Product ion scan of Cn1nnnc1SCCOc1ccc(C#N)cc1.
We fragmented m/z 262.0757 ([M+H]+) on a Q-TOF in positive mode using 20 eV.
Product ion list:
S, over 30%	146.0604 [C9H8NO+] / 205.0439
M, 5 to 30%	86.0061 / 118.0657 [C8H8N+] / 150.0014 / 178.0327 [C9H8NOS+] / 219.0597 / 262.0768 [C11H12N5OS+]
CCS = 162.5
